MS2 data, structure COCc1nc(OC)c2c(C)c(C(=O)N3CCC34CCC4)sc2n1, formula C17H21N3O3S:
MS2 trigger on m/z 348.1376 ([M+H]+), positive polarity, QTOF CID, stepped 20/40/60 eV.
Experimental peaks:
LARGE, above 30% of base peak: 219.0592,220.0376,316.1121,348.1376
MEDIUM, 5-30%: 177.0129,231.0596,260.0869,288.1169
CCS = 186.7
